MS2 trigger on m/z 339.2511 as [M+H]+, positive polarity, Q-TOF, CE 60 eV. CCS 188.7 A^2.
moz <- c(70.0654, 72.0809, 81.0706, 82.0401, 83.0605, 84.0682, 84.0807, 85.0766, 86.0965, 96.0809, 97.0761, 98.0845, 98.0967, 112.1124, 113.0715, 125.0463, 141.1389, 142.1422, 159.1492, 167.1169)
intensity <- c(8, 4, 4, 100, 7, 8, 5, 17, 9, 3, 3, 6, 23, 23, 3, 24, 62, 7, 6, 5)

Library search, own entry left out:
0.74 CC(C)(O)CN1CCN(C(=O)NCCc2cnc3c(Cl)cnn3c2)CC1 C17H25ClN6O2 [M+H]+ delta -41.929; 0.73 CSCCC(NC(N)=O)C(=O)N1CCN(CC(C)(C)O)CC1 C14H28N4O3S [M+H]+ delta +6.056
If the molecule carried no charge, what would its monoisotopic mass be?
338.2430
Formula:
C16H30N6O2
Which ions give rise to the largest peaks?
141.1389 C8H17N2+; 125.0463 C4H5N4O+; 112.1124 C7H14N+; 98.0967 C6H12N+; 86.0965 C5H12N+; 85.0766 C4H9N2+; 82.0401 C3H4N3+; 70.0654 C4H8N+
What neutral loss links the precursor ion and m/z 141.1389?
C8H14N4O2
Molecular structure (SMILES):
CC(C)(O)CN1CCN(C(=O)NCc2ncnn2C(C)(C)C)CC1
